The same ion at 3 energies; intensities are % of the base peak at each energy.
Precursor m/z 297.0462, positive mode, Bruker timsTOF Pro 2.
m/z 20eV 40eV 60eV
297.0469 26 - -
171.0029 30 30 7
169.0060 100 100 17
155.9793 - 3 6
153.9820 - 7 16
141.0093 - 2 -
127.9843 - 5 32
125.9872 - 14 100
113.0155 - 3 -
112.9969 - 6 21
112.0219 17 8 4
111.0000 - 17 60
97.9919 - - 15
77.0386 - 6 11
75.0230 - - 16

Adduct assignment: [M+H]+
Annotate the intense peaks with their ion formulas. 153.9820 C7H3ClO2+, 125.9872 C6H3ClO+, 112.0219 C5H6NS+, 111.0000 C6H4Cl+, 97.9919 C5H3Cl+, 77.0386 C6H5+, 75.0230 C6H3+
Identify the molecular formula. C13H13ClN2O2S
Elucidated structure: Cc1csc(CNC(=O)c2cc(Cl)ccc2OC)n1
